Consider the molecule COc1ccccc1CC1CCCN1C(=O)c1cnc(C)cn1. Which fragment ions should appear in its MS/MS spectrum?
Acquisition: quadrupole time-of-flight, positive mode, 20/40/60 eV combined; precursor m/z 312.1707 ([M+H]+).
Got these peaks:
> 30 %: 91.054 [C7H7+],93.045 [C5H5N2+],121.040 [C6H5N2O+],121.065 [C8H9O+],150.067 [C7H8N3O+],175.112 [C12H15O+],312.171 [C18H22N3O2+]
5–30 %: 66.034 [C4H4N+],138.067 [C6H8N3O+],204.114 [C11H14N3O+]
≤ 5 %: 65.039 [C5H5+],95.060 [C5H7N2+],147.080 [C10H11O+],160.088 [C9H10N3+],190.123 [C12H16NO+],294.159 [C18H20N3O+]
